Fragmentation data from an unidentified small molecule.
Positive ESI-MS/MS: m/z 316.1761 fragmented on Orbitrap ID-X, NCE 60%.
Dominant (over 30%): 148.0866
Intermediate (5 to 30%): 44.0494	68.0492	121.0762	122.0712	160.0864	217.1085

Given [M+H]+, one obtains M = 316.1761 - 1.0073 = 315.1688 Da.
Candidates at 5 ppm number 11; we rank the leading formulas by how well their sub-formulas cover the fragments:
C16H21N5O2 -2.2 ppm, 100%
C11H22ClN9 +0.5 ppm, 92%
C16H29NOS2 -0.7 ppm, 20%
Final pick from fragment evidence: C16H21N5O2, at -2.2 ppm, RDBE 9.
Peak-by-peak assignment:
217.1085 C11H13N4O+, loss of C5H9NO
160.0864 C9H10N3+, loss of C7H12N2O2
148.0866 C8H10N3+, loss of C8H12N2O2
122.0712 C6H8N3+, loss of C10H14N2O2
121.0762 C7H9N2+, loss of C9H13N3O2
68.0492 C4H6N+, loss of C12H16N4O2
44.0494 C2H6N+, loss of C14H16N4O2
Here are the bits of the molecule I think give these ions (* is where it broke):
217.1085 *CC(=O)N(C)C1CN(c2ccc(C)nn2)C1
148.0866 *C1CN(c2ccc(C)nn2)C1
Annotation: Cc1ccc(N2CC(N(C)C(=O)Cc3c(C)noc3C)C2)nn1, C16H21N5O2
